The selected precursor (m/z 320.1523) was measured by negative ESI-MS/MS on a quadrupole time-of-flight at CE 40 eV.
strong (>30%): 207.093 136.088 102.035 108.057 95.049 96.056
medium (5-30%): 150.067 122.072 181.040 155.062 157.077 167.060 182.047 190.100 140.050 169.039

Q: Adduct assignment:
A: [M-H]-
Q: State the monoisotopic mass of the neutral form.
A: 321.1590
Q: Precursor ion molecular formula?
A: C18H18N5O-
Q: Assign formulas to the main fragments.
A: 207.093 C14H11N2-; 136.088 C7H10N3-; 108.057 C5H6N3-; 102.035 C7H4N-; 95.049 C6H7O-
Q: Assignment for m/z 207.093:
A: C14H11N2-
Q: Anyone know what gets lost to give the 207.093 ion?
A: C4H7N3O
Q: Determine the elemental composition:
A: C18H19N5O
Q: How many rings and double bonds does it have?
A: 12
Q: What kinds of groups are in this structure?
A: amide; nitrile; benzene ring
Q: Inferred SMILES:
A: Cc1nnc2n1CC(C(=O)NC1(c3ccc(C#N)cc3)CC1)CC2
